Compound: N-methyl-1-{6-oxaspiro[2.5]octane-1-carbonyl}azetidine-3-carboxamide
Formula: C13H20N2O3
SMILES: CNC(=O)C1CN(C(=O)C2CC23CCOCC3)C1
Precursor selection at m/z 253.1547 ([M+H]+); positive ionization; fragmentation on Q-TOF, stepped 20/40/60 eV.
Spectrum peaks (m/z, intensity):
dominant: 77.0386 [C6H5+] 91.0544 [C7H7+] 93.0698 [C7H9+] 115.0870 [C5H11N2O+] 253.1550 [C13H21N2O3+] | intermediate: 86.0600 [C4H8NO+] 139.0752 [C8H11O2+] 223.1444 [C12H19N2O2+] 235.1442 [C13H19N2O2+] | minor: 79.0546 [C6H7+] 81.0702 [C6H9+] 95.0485 [C6H7O+] 97.0648 [C6H9O+] 116.0715 121.0653 [C8H9O+] 141.0652 [C6H9N2O2+]
